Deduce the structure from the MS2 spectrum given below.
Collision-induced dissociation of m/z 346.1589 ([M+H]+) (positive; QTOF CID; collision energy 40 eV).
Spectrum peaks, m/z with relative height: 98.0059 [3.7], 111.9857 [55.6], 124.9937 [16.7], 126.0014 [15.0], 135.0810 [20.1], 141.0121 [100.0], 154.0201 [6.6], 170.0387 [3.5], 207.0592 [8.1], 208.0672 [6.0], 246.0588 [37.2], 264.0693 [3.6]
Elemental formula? C18H23N3O2S. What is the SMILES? Cc1ccc(C)c(OC2CCN(C(=O)c3csc(CN)n3)CC2)c1.
